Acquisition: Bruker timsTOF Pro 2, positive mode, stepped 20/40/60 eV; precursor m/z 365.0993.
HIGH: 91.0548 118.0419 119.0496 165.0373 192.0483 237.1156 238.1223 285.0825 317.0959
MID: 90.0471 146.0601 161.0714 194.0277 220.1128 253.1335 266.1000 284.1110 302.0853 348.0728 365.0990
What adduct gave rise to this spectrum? [M+H]+. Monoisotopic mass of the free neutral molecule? 364.0915. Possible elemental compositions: C17H17F5OS (0.0 ppm), C15H20ClF2N2O2P (+0.3 ppm), C10H17F4N4O4P (-0.9 ppm), C17H20N2O3S2 (+1.3 ppm), C14H16N6O4S (-9.2 ppm); 139 CHNOPSFCl formulas within 10 ppm. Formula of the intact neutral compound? C17H20N2O3S2. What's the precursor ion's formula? C17H21N2O3S2+. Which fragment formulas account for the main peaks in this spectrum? 285.0825 C16H15NO2S+; 165.0373 C9H9OS+; 119.0496 C8H7O+. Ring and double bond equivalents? 9. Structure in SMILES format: CSCc1ccc(C(=O)Nc2cc(S(N)(=O)=O)cc(C)c2C)cc1.
